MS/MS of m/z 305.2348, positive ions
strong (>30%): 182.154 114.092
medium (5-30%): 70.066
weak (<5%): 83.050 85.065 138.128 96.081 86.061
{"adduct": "[M+H]+", "candidate_formulas": "C15H33N2O2P (-1.5 ppm), C16H33ClN2O (-2.0 ppm), C17H28N4O (+4.0 ppm), C17H36S2 (+5.5 ppm), C10H25FN10 (+9.1 ppm); 8 CHNOPSFCl formulas within 10 ppm", "formula": "C17H28N4O", "smiles": "Cn1c(CN(CC2CCCO2)C2CCCC2)nnc1C1CC1", "name": "N-[(5-cyclopropyl-4-methyl-4H-1,2,4-triazol-3-yl)methyl]-N-[(oxolan-2-yl)methyl]cyclopentanamine", "instrument": "Bruker timsTOF Pro 2", "collision_energy": "40 eV"}
